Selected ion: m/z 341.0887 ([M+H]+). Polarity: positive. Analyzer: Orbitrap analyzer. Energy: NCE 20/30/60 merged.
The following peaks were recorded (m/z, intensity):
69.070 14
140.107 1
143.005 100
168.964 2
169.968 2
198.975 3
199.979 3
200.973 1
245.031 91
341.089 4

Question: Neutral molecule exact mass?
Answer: 340.0812
Question: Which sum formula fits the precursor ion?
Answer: C16H19ClFN2OS+
Question: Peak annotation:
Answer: 245.031 C10H11ClFN2S+, 143.005 C7H5ClF+, 69.070 C5H9+
Question: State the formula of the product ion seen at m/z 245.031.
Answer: C10H11ClFN2S+
Question: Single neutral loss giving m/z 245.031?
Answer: C6H8O
Question: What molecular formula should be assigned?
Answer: C16H18ClFN2OS
Question: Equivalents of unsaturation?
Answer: 8
Question: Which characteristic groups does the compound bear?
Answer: amide, thioether, benzene ring, aryl fluoride, aryl chloride
Question: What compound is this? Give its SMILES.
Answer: C1CCC(C(=O)N2CCN=C2SCc2c(F)cccc2Cl)C1
